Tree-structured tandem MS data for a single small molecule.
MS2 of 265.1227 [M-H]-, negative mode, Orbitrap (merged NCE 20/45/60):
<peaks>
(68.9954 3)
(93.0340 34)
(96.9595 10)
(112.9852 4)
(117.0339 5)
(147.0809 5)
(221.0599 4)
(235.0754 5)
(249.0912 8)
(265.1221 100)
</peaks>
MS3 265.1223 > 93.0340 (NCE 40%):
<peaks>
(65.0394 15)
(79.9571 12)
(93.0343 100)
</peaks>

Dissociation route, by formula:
C18H17O2- -(C12H12O)-> C6H5O-
Give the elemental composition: C18H18O2
Structure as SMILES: CC=C(C(=CC)c1ccc(O)cc1)c1ccc(O)cc1
Common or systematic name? dienestrol
